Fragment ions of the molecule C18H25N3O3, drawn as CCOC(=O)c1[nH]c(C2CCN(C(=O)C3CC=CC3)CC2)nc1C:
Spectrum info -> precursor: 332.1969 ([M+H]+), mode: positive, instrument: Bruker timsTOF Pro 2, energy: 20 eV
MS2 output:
192.1137 14 C10H14N3O+
194.1297 8 C10H16N3O+
220.1087 7 C11H14N3O2+
238.1558 7 C12H20N3O2+
258.1605 6 C15H20N3O+
286.1554 100 C16H20N3O2+
314.1871 2 C18H24N3O2+
332.1974 99 C18H26N3O3+
